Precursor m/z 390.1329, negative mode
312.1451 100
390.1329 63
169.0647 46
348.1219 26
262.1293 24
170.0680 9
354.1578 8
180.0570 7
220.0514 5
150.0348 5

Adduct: [M-H]-
Formula: C18H22ClN5O3
Precursor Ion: C18H21ClN5O3-
Fragments: 354.1578 C18H20N5O3-, 348.1219 C16H19ClN5O2-, 312.1451 C16H18N5O2-, 180.0570 C11H6N3-
Smiles: CC(=O)Nc1c(C(=O)N2CCN(CCO)CC2)cnn1-c1ccccc1Cl
Instrument: Orbitrap ID-X
Collision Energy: NCE 30%
